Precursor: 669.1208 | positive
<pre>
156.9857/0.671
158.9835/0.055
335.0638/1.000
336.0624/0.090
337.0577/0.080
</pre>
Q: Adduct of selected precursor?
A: [2M+H]+
Q: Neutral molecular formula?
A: C13H16ClFN2O3S
Q: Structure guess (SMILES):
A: CC1CN(C(=O)c2ccc(F)c(Cl)c2)CCN1S(C)(=O)=O
Q: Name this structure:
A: (2S)-4-(3-chloro-4-fluorobenzoyl)-1-methanesulfonyl-2-methylpiperazine
Q: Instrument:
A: Bruker timsTOF Pro 2
Q: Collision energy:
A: 20/40/60 eV combined
Q: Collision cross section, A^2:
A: 231.3
